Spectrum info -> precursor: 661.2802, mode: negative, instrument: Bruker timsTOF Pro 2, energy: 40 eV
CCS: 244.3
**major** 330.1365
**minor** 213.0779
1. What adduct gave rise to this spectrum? [2M-H]-
2. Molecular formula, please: C19H17N5O
3. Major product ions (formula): 330.1365 C19H16N5O-
4. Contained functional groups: amide, nitrile, benzene ring
5. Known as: 4-(cyanomethyl)-N-[2-(3-ethyl-1H-1,2,4-triazol-5-yl)phenyl]benzamide
6. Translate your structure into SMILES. CCc1n[nH]c(-c2ccccc2NC(=O)c2ccc(CC#N)cc2)n1
